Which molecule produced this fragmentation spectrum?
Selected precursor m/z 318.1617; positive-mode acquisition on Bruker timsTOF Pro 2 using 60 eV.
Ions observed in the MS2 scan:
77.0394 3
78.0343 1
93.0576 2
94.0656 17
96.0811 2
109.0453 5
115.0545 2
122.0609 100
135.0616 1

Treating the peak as [M+H]+ leaves a neutral of 318.1617 - 1.0073 = 317.1544 Da.
30 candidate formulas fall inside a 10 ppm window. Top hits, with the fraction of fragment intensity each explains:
C10H20FN9S -0.7 ppm, 100%
C17H20FN3O2 +1.5 ppm, 100%
C10H17F2N9O +6.3 ppm, 100%
C10H20FN9S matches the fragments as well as C17H20FN3O2; still, the formula is C17H20FN3O2 (+1.5 ppm, RDBE 9).
Going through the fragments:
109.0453 C7H6F+, loss of C10H15N3O2; fluorobenzyl
94.0656 C6H8N+, loss of C11H13FN2O2
Substructure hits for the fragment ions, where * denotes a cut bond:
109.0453 *Cc1ccc(F)cc1
94.0656 *c1ccc(C)n1C
Note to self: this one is Cc1ccc(C(=O)NCC(Cc2ccc(F)cc2)C(N)=O)n1C, C17H20FN3O2.
